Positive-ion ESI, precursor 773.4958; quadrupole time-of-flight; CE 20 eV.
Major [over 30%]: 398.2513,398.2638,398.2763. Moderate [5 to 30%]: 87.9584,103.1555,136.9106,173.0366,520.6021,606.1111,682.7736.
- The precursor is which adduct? [2M+Na]+
- State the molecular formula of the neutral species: C21H33N3O3
- Write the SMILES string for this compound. COc1ccccc1N1CCC(NC(=O)N(C)CC2CCCCC2O)CC1
